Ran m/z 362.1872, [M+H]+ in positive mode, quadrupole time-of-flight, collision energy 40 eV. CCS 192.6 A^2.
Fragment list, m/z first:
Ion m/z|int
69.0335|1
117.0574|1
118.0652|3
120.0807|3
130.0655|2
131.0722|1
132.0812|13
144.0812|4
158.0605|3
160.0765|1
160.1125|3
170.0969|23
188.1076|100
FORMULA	C22H23N3O2
SMILES	Cc1ccc2[nH]c(C(=O)NC(C)c3cccc(N4CCCC4=O)c3)cc2c1
